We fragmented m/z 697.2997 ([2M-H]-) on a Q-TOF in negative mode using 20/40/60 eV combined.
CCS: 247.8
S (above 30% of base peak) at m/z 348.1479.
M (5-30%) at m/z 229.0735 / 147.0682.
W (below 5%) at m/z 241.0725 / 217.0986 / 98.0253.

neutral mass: 349.1539
formula: C19H19N5O2
fragments: 348.1479 C19H18N5O2-, 229.0735 C11H9N4O2-, 147.0682 C7H7N4-
smiles: O=C(NCc1nc2cccnc2[nH]1)C1CC(=O)N(Cc2ccccc2)C1
